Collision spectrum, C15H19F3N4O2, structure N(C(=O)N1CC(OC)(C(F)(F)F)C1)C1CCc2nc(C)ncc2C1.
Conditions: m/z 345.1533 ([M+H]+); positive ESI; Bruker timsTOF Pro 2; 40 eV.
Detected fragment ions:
# INTENSE (>30%)
147.092 [C9H11N2+], 190.098 [C10H12N3O+]
# MODERATE (5-30%)
145.076 [C9H9N2+], 106.066 [C7H8N+]
# FAINT (<5%)
79.055
